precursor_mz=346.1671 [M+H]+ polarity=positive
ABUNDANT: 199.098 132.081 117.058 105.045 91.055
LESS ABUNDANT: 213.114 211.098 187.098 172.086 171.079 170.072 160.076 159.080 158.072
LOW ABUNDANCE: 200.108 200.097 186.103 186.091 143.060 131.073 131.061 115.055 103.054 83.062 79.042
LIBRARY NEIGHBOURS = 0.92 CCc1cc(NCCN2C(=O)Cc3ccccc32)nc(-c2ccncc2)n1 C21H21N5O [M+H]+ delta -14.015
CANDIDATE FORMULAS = C10H28N5O4PS (-0.4 ppm), C20H19N5O (+2.5 ppm), C10H25FN5O5P (+6.1 ppm); 46 CHNOPSFCl formulas within 10 ppm
FORMULA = C20H19N5O
FRAGMENTS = 199.098 C11H11N4+; 132.081 C9H10N+; 117.058 C8H7N+; 105.045 C6H5N2+; 91.055 C7H7+
RDBE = 14
SMILES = Cc1cc(NCCN2C(=O)Cc3ccccc32)nc(-c2ccncc2)n1
INSTRUMENT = Bruker timsTOF Pro 2
COLLISION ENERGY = 60 eV
CCS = 188.4
